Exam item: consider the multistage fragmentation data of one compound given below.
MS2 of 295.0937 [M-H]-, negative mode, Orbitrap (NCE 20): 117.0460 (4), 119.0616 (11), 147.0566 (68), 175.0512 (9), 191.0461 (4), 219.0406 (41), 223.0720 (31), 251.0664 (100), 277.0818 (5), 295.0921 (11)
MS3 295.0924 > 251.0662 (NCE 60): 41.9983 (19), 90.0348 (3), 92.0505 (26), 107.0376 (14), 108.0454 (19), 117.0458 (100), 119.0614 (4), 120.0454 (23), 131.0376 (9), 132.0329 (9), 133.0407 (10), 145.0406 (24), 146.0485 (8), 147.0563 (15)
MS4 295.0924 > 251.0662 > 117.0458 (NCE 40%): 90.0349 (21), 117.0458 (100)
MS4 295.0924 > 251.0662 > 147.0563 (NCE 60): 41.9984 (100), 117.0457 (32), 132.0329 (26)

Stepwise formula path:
C13H15N2O6- -(C2H4O)-> C11H11N2O5- -(C4H6O5)-> C7H5N2-
C13H15N2O6- -(C2H4O)-> C11H11N2O5- -(C3H4O4)-> C8H7N2O-
FORMULA: C13H16N2O6
SMILES: COC(=O)C(NC(=O)c1cccc(NC=O)c1O)C(C)O
NAME: N--Formylantimycic acid methyl ester
